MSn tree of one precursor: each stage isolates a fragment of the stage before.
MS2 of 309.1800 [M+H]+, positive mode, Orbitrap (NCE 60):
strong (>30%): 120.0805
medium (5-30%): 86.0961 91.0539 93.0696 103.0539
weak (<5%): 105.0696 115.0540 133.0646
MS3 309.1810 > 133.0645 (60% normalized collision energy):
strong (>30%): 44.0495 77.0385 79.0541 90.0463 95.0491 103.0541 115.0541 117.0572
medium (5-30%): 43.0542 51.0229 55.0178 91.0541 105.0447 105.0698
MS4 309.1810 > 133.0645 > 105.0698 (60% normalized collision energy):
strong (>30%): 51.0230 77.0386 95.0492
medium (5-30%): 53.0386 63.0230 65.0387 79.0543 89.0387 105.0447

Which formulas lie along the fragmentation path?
C16H25N2O4+ -(C7H16N2O3)-> C9H9O+ -(CO)-> C8H9+
{"formula": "C16H24N2O4", "class": "Peptidomimetics / Hybrid peptides", "np_class": "Amino acids and Peptides; Small peptides; Dipeptides", "smiles": "CC(C)CC(NC(=O)C(O)C(N)Cc1ccccc1)C(=O)O", "name": "Bestatin", "main_genus": "Streptomyces"}
